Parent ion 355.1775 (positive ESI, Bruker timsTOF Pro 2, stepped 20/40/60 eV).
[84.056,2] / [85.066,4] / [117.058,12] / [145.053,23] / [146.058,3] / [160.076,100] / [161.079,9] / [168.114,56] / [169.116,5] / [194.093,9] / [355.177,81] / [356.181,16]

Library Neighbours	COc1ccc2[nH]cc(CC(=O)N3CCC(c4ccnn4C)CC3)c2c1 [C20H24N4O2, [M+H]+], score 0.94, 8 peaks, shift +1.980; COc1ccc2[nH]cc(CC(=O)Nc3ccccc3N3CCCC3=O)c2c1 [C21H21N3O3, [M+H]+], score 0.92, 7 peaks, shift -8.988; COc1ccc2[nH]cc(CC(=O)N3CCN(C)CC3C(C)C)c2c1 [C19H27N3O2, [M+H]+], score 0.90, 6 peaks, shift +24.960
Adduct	[M+H]+
Formula	C19H22N4O3
Rdbe	11
Groups	amide; methoxy; benzene ring; indole; pyrazole
Smiles	COc1ccc2[nH]cc(CC(=O)Nc3cnn(CC4CCCO4)c3)c2c1
